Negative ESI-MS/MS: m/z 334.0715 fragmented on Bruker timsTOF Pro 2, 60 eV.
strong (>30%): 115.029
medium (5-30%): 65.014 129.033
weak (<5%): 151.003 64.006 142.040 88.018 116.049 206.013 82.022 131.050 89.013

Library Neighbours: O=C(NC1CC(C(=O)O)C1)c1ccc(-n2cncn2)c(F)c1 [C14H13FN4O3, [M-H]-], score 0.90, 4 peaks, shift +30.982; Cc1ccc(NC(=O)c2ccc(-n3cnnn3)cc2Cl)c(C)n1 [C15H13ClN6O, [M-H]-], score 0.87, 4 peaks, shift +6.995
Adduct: [M-H]-
Neutral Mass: 335.0785
Formula: C14H14ClN5O3
Smiles: O=C(O)C1CCCN(C(=O)c2ccc(-n3cnnn3)cc2Cl)C1
